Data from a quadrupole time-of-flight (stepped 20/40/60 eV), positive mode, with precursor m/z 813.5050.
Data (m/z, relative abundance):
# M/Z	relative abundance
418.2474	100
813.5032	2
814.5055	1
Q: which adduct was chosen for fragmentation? [2M+Na]+
Neutral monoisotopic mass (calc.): 395.2573
Top-ranked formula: C24H33N3O2
Number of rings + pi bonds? 10
